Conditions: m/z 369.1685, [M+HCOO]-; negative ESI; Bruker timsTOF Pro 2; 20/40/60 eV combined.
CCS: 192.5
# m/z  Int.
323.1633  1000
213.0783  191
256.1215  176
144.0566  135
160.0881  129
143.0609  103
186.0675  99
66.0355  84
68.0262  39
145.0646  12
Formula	C17H20N6O
Smiles	CC(NC(=O)NCCn1cccc1)c1cccc(-n2cncn2)c1
